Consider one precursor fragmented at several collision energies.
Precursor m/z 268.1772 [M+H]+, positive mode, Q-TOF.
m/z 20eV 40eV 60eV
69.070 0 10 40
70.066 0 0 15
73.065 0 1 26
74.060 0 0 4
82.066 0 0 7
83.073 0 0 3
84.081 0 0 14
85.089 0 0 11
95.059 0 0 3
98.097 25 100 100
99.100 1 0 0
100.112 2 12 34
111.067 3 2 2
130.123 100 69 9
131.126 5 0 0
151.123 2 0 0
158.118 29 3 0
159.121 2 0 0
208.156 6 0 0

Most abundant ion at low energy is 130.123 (C7H16NO+); at high energy it is 98.097 (C6H12N+).
1. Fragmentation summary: 158.118 C8H16NO2+; 130.123 C7H16NO+; 100.112 C6H14N+; 98.097 C6H12N+; 85.089 C5H11N+; 84.081 C5H10N+; 69.070 C5H9+
2. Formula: C12H21N5O2
3. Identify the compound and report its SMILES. COC(=O)C(NCc1nnnn1C1CC1)C(C)(C)C
